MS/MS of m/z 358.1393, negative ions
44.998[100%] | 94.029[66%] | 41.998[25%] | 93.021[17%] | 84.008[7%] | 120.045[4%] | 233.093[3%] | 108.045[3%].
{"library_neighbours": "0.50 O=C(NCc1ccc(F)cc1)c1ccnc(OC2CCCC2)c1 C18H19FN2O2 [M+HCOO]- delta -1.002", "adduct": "[M+HCOO]-", "candidate_formulas": "C17H22ClF2N (+0.7 ppm), C13H15N9O (+3.6 ppm), C15H21F2N3S (-4.2 ppm), C17H19N3O3 (-4.9 ppm); 18 CHNOPSFCl formulas within 5 ppm", "formula": "C17H19N3O3", "fragments": "120.045 C7H6NO-, 94.029 C5H4NO-, 93.021 C5H3NO-, 84.008 C3H2NO2-, 41.998 CNO-", "smiles": "O=C(NCC(O)c1ccccn1)c1ccnc(OCC2CC2)c1", "instrument": "Orbitrap ID-X", "collision_energy": "NCE 60"}
